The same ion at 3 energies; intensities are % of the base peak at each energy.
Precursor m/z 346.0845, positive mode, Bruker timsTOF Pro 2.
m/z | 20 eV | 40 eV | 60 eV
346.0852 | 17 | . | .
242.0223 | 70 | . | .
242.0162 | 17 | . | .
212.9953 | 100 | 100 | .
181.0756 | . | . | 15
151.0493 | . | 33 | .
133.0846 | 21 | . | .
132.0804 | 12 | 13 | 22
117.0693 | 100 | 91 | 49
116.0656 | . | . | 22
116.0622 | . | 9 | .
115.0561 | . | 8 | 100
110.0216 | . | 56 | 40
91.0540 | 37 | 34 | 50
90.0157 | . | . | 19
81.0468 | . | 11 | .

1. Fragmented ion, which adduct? [M+H]+
2. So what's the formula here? C14H14F3N3O2S
3. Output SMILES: O=S(=O)(NCC1Cc2ccccc21)c1cnn(CC(F)(F)F)c1
4. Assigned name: N-({bicyclo[4.2.0]octa-1,3,5-trien-7-yl}methyl)-1-(2,2,2-trifluoroethyl)-1H-pyrazole-4-sulfonamide
